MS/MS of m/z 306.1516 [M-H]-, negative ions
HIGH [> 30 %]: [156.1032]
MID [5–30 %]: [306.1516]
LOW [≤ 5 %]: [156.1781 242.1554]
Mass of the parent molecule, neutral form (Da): 307.1584
Formula: C17H22FNO3
What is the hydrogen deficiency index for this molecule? 7
Annotated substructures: carboxylic acid, amide, benzene ring, piperidine, aryl fluoride
In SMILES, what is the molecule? CC(C(=O)N1CCCCC1CCC(=O)O)c1ccccc1F
Known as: 3-{1-[2-(2-fluorophenyl)propanoyl]piperidin-2-yl}propanoic acid
Which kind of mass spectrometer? Bruker timsTOF Pro 2
Collision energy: 20 eV
CCS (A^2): 172.6
